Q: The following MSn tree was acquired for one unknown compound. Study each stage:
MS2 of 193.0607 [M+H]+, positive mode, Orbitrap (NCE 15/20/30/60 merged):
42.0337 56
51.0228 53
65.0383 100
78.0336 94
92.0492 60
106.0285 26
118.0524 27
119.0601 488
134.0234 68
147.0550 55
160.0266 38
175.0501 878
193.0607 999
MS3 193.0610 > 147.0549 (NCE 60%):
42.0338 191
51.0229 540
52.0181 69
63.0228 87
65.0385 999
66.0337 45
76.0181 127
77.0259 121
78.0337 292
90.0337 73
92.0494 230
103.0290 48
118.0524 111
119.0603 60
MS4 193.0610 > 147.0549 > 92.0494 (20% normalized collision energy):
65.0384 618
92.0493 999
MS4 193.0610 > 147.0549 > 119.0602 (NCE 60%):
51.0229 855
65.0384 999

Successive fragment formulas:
C9H9N2O3+ -(CH2O2)-> C8H7N2O+ -(C2HNO)-> C6H6N+
C9H9N2O3+ -(CH2O2)-> C8H7N2O+ -(CO)-> C7H7N2+
{"formula": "C9H8N2O3", "smiles": "Cn1cc(-c2ccoc2C(=O)O)cn1"}
